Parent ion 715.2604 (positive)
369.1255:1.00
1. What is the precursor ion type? [2M+Na]+
2. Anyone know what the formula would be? C18H22N2O3S
3. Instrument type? Bruker timsTOF Pro 2
4. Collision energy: 20/40/60 eV combined
5. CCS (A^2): 258.1
